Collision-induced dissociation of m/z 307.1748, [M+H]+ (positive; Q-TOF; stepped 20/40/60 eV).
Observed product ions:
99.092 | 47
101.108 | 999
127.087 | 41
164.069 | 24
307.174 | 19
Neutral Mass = 306.1667
Precursor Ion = C13H22F3N4O+
Fragments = 127.087 C6H11N2O+, 101.108 C5H13N2+, 99.092 C5H11N2+
Formula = C13H21F3N4O
Rdbe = 4
Groups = secondary amine, tertiary amine, urea, piperidine, piperazine, pyrrolidine, trifluoromethyl
Smiles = CN1CCN(C(=O)NCC23CNCC2(C(F)(F)F)C3)CC1
